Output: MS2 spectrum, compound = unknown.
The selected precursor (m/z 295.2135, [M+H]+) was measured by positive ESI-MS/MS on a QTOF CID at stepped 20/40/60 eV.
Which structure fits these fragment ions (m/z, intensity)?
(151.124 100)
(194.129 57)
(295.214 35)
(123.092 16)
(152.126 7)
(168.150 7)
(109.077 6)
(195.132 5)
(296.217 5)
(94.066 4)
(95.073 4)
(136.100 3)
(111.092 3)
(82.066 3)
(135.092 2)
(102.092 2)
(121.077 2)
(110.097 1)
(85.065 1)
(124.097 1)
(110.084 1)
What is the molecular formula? C15H26N4O2
What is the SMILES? Cc1nn(C)c(C)c1CC(C)NC(=O)NC1CCCOC1
